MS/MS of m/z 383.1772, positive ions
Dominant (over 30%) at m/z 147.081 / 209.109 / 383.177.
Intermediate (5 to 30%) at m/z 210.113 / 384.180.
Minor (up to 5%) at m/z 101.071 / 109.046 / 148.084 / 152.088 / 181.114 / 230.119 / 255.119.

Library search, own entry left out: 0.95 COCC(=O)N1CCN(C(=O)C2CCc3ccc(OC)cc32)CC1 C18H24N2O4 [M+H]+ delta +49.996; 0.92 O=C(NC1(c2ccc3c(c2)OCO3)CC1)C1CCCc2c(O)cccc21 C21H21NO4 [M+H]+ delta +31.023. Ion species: [M+H]+. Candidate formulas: C22H23FN2O3 (+1.7 ppm), C17H32ClO5P (+6.1 ppm), C9H23ClF4N10 (-8.5 ppm), C10H20F6N8O (+9.2 ppm), C16H30O8S (+9.9 ppm); 89 CHNOPSFCl formulas within 10 ppm. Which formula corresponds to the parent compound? C22H23FN2O3. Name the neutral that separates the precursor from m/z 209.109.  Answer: C11H10O2. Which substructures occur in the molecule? amide; lactam; phenol; benzene ring; piperazine; aryl fluoride. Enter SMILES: O=C1CN(C(=O)C2CCCc3c(O)cccc32)CCN1Cc1cccc(F)c1. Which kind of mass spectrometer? Bruker timsTOF Pro 2. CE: 20 eV. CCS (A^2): 191.9.
